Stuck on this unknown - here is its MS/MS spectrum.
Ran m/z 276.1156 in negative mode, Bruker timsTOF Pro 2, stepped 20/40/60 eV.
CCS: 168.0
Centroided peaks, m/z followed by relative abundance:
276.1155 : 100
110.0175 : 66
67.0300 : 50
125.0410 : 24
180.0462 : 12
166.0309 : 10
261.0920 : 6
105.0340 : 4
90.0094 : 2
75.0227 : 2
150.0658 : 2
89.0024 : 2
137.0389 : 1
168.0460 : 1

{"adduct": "[M-H]-", "formula": "C14H16FN3O2", "smiles": "COc1ccc(C(=O)NCCCn2ccnc2)cc1F"}
